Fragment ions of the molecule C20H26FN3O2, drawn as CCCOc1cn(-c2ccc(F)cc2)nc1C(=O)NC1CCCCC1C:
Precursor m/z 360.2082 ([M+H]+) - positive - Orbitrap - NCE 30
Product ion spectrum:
```
97.1011:2 (C7H13+)
219.0930:3 (C12H12FN2O+)
247.0879:100 (C13H12FN2O2+)
264.1145:17 (C13H15FN3O2+)
265.0985:6
360.2081:19 (C20H27FN3O2+)
```
